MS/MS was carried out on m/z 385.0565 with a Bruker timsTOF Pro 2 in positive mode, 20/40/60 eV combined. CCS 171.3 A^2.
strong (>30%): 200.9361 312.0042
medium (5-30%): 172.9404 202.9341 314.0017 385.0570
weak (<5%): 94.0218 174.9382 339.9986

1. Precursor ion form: [M+H]+
2. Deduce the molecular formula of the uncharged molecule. C16H18BrFN2O3
3. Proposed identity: (3aS,6aS)-4-(2-bromo-5-fluorobenzoyl)-N,N-dimethyl-hexahydro-2H-furo[3,2-b]pyrrole-5-carboxamide
4. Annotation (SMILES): c1cc(F)cc(C(=O)N2C(C(=O)N(C)C)CC3OCCC32)c1Br
